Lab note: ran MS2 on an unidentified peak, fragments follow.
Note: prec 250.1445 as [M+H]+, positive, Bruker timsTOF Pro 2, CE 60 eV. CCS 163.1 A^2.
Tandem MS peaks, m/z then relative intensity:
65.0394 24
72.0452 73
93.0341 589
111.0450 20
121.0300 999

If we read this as [M+H]+, the neutral should be 250.1445 - 1.0073 = 249.1372 Da.
10 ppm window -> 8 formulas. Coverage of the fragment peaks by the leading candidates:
C7H19N7OS +0.2 ppm, 65%
C11H20FNO4 -1.7 ppm, 100%
C14H19NO3 +2.9 ppm, 100%
C9H20ClN5O +6.4 ppm, 64%
Result: C14H19NO3 (+2.9 ppm, RDBE 6). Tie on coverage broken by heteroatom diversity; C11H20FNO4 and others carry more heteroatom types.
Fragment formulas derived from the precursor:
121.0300 C7H5O2+, loss of C7H15NO
93.0341 C6H5O+, loss of C8H15NO2
72.0452 C3H6NO+, loss of C11H14O2
Rough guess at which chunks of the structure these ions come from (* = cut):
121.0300 *Oc1ccc(C(*)=O)cc1
93.0341 *Oc1ccc(*)cc1
72.0452 *C(=O)N(C)C
Structure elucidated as CN(C)C(=O)c1ccc(OC2CCOCC2)cc1; its formula is C14H19NO3.
Remember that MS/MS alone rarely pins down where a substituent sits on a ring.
